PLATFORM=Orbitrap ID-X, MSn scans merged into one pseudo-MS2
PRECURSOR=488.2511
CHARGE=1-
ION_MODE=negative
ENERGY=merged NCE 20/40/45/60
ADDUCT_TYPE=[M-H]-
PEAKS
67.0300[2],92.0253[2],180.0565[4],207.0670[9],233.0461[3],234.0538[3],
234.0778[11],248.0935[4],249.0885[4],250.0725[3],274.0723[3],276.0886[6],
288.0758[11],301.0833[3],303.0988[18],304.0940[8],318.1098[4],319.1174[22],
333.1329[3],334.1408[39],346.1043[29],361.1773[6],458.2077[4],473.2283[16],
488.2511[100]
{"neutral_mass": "489.2601", "candidate_formulas": "C24H43NO5S2 (+0.2 ppm), C22H37F2N5O3S (-0.3 ppm), C27H40ClN3OS (+0.6 ppm), C25H31N9O2 (-3.5 ppm); 73 CHNOPSFCl formulas within 5 ppm", "formula": "C25H31N9O2", "fragments": "473.2283 C24H27N9O2-; 361.1773 C20H21N6O-; 346.1043 C17H12N7O2-; 334.1408 C17H16N7O-; 303.0988 C16H11N6O-; 276.0886 C15H10N5O-; 234.0778 C13H8N5-; 207.0670 C12H7N4-", "rdbe": "15", "smiles": "COc1nn(C)cc1Nc1nccc(-c2c[nH]c3c(NC(=O)C(C)N4CCN(C)CC4)cccc23)n1", "name": "golidocitinib"}
